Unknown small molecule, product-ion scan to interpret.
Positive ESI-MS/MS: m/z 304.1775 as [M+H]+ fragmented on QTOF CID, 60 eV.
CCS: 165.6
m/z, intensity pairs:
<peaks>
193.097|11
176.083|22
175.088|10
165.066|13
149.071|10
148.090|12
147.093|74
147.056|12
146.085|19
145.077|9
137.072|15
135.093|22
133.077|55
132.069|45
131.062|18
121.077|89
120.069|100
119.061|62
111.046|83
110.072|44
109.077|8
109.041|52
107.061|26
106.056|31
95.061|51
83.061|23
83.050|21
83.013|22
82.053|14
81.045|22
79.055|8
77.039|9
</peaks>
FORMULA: C15H21N5O2
SMILES: CN(C(=O)C1CCCOC1c1nccn1C)c1ccn(C)n1
NAME: (2R,3R)-N-methyl-2-(1-methyl-1H-imidazol-2-yl)-N-(1-methyl-1H-pyrazol-3-yl)oxane-3-carboxamide
